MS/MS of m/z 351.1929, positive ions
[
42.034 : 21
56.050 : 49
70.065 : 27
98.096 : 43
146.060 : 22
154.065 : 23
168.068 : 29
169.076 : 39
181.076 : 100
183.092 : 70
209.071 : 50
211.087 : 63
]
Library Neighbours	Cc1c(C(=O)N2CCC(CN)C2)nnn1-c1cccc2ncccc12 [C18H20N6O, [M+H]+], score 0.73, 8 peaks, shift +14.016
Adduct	[M+H]+
Formula	C19H22N6O
Fragments	98.096 C6H12N+; 70.065 C4H8N+; 56.050 C3H6N+; 42.034 C2H4N+
Diagnostic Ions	70.065 = pyrrolinium (proline/pyrrolidine immonium)
Smiles	Cc1c(C(=O)N2CCC(C)(CN)C2)nnn1-c1ccc2ncccc2c1
Instrument	Orbitrap ID-X
Collision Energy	NCE 60
